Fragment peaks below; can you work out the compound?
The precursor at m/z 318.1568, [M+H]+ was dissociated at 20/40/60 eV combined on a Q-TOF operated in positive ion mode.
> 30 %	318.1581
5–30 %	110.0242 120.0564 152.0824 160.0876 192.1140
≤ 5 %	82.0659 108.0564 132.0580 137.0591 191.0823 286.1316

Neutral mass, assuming [M+H]+: 318.1568 - 1.0073 = 317.1495 Da.
Entry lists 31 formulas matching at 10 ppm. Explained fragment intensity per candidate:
C12H20FN5O4 -1.3 ppm, 100%
C15H19N5O3 +2.3 ppm, 100%
C9H20N9O2P +5.6 ppm, 100%
C15H19F4N3 -6.3 ppm, 76%
C10H17F2N9O -9.1 ppm, 100%
Equal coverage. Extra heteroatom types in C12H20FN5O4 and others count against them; C15H19N5O3 stands (+2.3 ppm, RDBE 9).
Annotated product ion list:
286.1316 C14H16N5O2+, loss of methanol (CH4O)
192.1140 C10H14N3O+, loss of C5H6N2O2
160.0876 C9H10N3+, loss of C6H10N2O3
152.0824 C7H10N3O+, loss of C8H10N2O2
120.0564 C6H6N3+, loss of C9H14N2O3
110.0242 C5H4NO2+, loss of C10H16N4O
Proposed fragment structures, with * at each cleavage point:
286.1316 *C1CC(CNC(=O)c2coc(C)n2)N(c2ccncn2)C1
192.1140 *CC1CC(OC)CN1c1ccncn1
160.0876 *CC1CC(*)CN1c1ccncn1
152.0824 *C(CN(*)c1ccncn1)OC
Answer: C15H19N5O3, COC1CC(CNC(=O)c2coc(C)n2)N(c2ccncn2)C1
